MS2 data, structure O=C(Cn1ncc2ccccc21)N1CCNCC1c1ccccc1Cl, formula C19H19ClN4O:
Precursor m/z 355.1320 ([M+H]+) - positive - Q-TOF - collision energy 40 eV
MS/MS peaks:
high (over 30%): 131.0607 [C8H7N2+]. mid (5 to 30%): 103.0544 [C8H7+] 202.0975 [C11H12N3O+]. low (up to 5%): 154.0418 [C8H9ClN+] 180.0574 [C10H11ClN+].
Collision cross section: 181.6
